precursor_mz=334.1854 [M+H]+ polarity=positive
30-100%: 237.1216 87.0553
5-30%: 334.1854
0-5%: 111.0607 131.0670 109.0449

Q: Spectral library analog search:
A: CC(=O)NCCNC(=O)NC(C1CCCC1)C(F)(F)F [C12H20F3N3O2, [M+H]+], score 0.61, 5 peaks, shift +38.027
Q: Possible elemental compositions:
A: C14H22F3N5O (+1.4 ppm), C16H28FNO3S (+2.2 ppm), C11H24ClN9O (-3.3 ppm); 24 CHNOPSFCl formulas within 10 ppm
Q: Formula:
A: C14H22F3N5O
Q: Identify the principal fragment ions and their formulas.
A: 237.1216 C10H16F3N2O+, 87.0553 C3H7N2O+
Q: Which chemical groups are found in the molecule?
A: urea, trifluoromethyl
Q: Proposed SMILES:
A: n1ncn(CCNC(=O)NC2CCCC(C(F)(F)F)C2)c1CC
Q: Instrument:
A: Bruker timsTOF Pro 2
Q: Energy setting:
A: 20/40/60 eV combined
Q: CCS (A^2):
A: 173.9
